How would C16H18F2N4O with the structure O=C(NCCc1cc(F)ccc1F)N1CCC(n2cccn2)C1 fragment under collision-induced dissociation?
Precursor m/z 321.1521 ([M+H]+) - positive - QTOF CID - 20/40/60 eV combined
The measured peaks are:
> 321.153 343 C16H19F2N4O+
> 164.082 1000 C8H10N3O+
> 141.051 21 C8H7F2+
> 138.103 291 C7H12N3+
> 121.077 284
> 106.053 23 C6H6N2+
> 101.039 21 C8H5+
> 96.045 39 C5H6NO+
> 94.065 51 C6H8N+
> 81.045 78 C4H5N2+
> 70.065 109 C4H8N+
> 69.045 85 C3H5N2+
> 68.050 20 C4H6N+
